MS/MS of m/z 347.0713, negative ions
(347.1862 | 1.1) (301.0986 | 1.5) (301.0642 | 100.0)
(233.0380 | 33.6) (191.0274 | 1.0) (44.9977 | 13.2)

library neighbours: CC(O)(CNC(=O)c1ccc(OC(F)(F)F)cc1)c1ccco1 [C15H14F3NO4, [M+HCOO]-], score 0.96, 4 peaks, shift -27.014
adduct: [M+HCOO]-
candidate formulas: C15H14N2O3S (+1.9 ppm), C10H9F3N6O2 (-2.7 ppm), C13H16FO5P (+3.8 ppm), C14H19ClO3S (-4.1 ppm); 31 CHNOPSFCl formulas within 5 ppm
formula: C15H14N2O3S
fragments: 301.0642 C15H13N2O3S-; 233.0380 C11H9N2O2S-
smiles: CC(O)(CNC(=O)c1ccc2ncsc2c1)c1ccco1
instrument: Orbitrap ID-X
collision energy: NCE 20%
